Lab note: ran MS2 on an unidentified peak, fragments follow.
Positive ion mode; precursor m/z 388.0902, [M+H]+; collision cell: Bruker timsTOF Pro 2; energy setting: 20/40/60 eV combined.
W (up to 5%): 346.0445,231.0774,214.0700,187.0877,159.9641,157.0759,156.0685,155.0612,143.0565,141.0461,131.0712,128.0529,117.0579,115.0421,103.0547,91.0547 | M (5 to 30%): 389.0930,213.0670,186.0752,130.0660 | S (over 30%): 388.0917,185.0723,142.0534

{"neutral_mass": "387.0824", "precursor_ion": "C17H18N5O2S2+", "fragments": "213.0670 C12H9N2O2+, 185.0723 C11H9N2O+, 142.0534 C9H6N2+", "formula": "C17H17N5O2S2", "rdbe": "12", "groups": "amide, thioether, benzene ring", "smiles": "CCCSc1nnc(NC(=O)c2nn(-c3cccc(C)c3)ccc2=O)s1"}
